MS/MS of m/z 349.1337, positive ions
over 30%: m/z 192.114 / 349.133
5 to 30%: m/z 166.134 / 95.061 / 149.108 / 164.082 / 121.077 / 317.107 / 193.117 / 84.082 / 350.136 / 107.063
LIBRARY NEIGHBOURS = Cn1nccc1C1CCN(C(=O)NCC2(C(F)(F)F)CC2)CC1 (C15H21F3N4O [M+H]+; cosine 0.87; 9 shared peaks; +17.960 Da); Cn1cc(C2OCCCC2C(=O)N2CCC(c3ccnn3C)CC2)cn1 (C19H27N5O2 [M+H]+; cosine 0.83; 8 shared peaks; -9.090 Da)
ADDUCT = [M+H]+
NEUTRAL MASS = 348.1256
FORMULA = C16H20N4O3S
SMILES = COC(=O)c1csc(NC(=O)N2CCC(c3ccnn3C)CC2)c1
NAME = methyl 5-{[4-(1-methyl-1H-pyrazol-5-yl)piperidine-1-carbonyl]amino}thiophene-3-carboxylate
INSTRUMENT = Bruker timsTOF Pro 2
COLLISION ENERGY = 20/40/60 eV combined
CCS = 172.4
